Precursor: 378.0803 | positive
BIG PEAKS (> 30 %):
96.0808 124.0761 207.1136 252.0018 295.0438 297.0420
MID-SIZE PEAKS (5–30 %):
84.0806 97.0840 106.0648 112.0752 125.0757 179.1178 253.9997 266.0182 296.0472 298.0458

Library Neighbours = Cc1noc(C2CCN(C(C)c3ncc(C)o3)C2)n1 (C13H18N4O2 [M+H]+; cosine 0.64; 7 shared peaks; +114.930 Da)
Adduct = [M+H]+
Neutral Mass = 377.0739
Formula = C17H20BrN3O2
Smiles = C1CN(CC(=O)NCC#C)CCC1C(=O)Nc1ccc(Br)cc1
Instrument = Bruker timsTOF Pro 2
Collision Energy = 40 eV
Ccs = 191.8
